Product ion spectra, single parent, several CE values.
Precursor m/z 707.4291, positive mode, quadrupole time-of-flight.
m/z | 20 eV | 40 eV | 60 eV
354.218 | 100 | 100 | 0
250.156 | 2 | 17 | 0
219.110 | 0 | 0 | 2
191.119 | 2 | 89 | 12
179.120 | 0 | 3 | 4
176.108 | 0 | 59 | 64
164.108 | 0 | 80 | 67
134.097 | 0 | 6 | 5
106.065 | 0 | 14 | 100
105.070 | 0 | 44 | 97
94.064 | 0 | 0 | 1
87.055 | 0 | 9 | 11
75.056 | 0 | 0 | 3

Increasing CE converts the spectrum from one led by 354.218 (C21H28N3O2+) to one led by 106.065 (C7H8N+).
Adduct: [2M+H]+
Formula: C21H27N3O2
Smiles: c1(CNC(=O)N(C)C(C)c2ccccc2)ccc(NC(=O)C(C)C)cc1
